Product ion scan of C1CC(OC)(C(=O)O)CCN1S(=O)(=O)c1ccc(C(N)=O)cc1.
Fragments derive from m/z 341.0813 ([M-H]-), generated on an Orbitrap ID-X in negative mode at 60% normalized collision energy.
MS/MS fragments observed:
| m/z | rel. int. | ion |
|---|---|---|
| 120.0450 | 999 | C7H6NO- |
| 136.0398 | 963 |  |
| 64.9697 | 628 | HO2S- |
| 63.9619 | 585 | O2S- |
| 184.0067 | 373 | C7H6NO3S- |
| 41.9981 | 249 | CNO- |
| 135.0558 | 134 |  |
| 92.0500 | 90 | C6H6N- |
| 93.0340 | 64 | C6H5O- |
| 147.0556 | 53 |  |
| 199.0175 | 38 | C7H7N2O3S- |
| 141.0009 | 31 | C6H5O2S- |
